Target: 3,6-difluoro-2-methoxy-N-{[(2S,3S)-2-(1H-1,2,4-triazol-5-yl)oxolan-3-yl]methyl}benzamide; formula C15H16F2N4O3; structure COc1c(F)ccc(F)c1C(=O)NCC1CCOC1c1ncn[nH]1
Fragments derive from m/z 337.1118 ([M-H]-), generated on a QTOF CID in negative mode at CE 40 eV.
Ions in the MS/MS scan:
93.0145   0.27 "C6H2F-"
93.0175   0.15
112.0025   0.03
113.0217   1.00 "C6H3F2-"
129.0156   0.30 "C6H3F2O-"
135.0441   0.03 "C8H7O2-"
141.0643   0.03
189.0998   0.03
275.1144   0.03
CCS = 178.4
